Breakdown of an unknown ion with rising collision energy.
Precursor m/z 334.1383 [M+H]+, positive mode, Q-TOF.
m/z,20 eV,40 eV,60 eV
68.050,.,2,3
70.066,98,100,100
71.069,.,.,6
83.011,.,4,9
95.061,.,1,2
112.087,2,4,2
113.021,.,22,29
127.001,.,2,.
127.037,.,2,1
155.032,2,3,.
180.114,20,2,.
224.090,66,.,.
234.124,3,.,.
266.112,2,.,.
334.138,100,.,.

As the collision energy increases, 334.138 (C14H19F3N3O3+) gives way to 70.066 (C4H8N+) as the dominant ion.
Fragments	224.090 C9H13F3NO2+, 180.114 C9H14N3O+, 113.021 C3H4F3O+, 70.066 C4H8N+
Formula	C14H18F3N3O3
Smiles	O=C(CCOCC(F)(F)F)N1CCCC1c1noc(C2CC2)n1
